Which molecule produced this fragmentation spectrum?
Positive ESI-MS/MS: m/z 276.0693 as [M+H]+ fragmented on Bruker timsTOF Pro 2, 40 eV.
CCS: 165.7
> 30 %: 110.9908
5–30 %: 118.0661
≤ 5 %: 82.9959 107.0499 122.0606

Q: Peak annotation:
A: 118.0661 C8H8N+; 110.9908 C5H3OS+; 82.9959 C4H3S+
Q: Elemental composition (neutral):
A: C14H13NO3S
Q: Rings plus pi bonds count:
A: 9
Q: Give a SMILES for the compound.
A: O=C(O)CCc1ccc(NC(=O)c2ccsc2)cc1
